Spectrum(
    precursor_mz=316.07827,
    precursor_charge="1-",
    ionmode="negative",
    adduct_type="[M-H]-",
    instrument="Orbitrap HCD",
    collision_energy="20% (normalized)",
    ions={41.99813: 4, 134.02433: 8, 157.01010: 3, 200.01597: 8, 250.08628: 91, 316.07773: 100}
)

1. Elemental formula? C17H13F2NO3
2. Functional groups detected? amide; benzene ring
3. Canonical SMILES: O=C(NC1Cc2ccccc2C1)c1ccc2c(c1)OC(F)(F)O2
